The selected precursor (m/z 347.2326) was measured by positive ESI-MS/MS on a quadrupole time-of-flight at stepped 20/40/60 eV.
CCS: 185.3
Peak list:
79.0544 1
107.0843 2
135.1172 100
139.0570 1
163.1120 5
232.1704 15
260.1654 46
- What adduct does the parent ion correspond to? [M+H]+
- MolecularFormula: C20H30N2O3
- Name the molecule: (3S)-1-[1-(adamantane-1-carbonyl)pyrrolidine-2-carbonyl]pyrrolidin-3-ol
- Please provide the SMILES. O=C(C1CCCN1C(=O)C12CC3CC(CC(C3)C1)C2)N1CCC(O)C1
